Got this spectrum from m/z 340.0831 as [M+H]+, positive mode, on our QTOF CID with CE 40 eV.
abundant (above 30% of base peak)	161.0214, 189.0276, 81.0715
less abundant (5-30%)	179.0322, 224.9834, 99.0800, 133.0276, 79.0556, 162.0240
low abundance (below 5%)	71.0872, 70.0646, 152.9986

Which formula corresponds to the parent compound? C13H16F3NO4S. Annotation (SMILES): O=S(=O)(NCC1CCCOC1)c1cc(O)cc(C(F)(F)F)c1.
